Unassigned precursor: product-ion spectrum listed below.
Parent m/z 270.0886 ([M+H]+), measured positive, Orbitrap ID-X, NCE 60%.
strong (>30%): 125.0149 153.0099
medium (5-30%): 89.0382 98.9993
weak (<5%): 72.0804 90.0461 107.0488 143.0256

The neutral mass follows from [M+H]+ as 270.0886 - 1.0073 = 269.0813 Da.
A 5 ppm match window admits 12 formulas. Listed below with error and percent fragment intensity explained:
C11H12FN3O4 +0.5 ppm, 99%
C12H16NO4P -1.4 ppm, 100%
C13H16ClNO3 -2.0 ppm, 100%
C6H13ClFN7O2 +3.7 ppm, 100%
C8H13F2N3O5 -3.7 ppm, 44%
Fragments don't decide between C13H16ClNO3 and C12H16NO4P here. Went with C13H16ClNO3 (-2.0 ppm, RDBE 6).
Peak-by-peak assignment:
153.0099 C8H6ClO+, loss of C5H11NO2
125.0149 C7H6Cl+, loss of C6H11NO3; chlorobenzyl
90.0461 C7H6+, loss of C6H11ClNO3
89.0382 C7H5+, loss of C6H12ClNO3
The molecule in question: 2-[1-(2-chloro-4-methylphenyl)-N-methylformamido]butanoic acid (C13H16ClNO3), SMILES CCC(C(=O)O)N(C)C(=O)c1ccc(C)cc1Cl.
